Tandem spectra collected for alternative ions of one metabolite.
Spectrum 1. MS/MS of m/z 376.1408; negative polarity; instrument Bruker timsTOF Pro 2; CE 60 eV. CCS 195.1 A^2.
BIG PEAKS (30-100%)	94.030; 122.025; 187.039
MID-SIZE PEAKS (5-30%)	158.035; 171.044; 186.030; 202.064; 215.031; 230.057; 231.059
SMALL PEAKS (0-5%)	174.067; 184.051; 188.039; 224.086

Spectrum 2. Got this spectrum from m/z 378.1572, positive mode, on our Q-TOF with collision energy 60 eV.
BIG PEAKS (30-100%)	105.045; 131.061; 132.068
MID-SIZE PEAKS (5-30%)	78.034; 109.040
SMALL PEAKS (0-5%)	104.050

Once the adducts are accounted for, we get 377.1481 from 376.1408 as [M-H]-, 377.1499 from 378.1572 as [M+H]+.
1. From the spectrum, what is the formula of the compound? C20H19N5O3
2. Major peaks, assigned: from the [M-H]- precursor, 230.057 C11H8N3O3-, 202.064 C10H8N3O2-, 184.051 C10H6N3O-, 94.030 C5H4NO-
3. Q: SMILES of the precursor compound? c1c(NC(=O)c2cnn(C)c2)ccc(OC)c1OCc1cn2ccccc2n1
4. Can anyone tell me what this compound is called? N-[3-({imidazo[1,2-a]pyridin-2-yl}methoxy)-4-methoxyphenyl]-1-methyl-1H-pyrazole-4-carboxamide
